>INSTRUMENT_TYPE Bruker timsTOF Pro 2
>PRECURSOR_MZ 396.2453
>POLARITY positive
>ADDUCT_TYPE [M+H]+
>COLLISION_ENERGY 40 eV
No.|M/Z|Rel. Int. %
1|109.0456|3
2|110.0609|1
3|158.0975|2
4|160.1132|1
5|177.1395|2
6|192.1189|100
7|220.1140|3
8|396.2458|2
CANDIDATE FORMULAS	C24H30FN3O (+1.9 ppm), C19H36F2NO3P (-5.2 ppm), C14H34ClN9S (+8.6 ppm); 37 CHNOPSFCl formulas within 10 ppm
FORMULA	C24H30FN3O
FRAGMENTS	220.1140 C13H15FNO+, 192.1189 C12H15FN+
NAME	2-{2-[(3-fluorophenyl)methyl]pyrrolidin-1-yl}-N-[(1-phenylpyrrolidin-3-yl)methyl]acetamide
SMILES	O=C(CN1CCCC1Cc1cccc(F)c1)NCC1CCN(c2ccccc2)C1
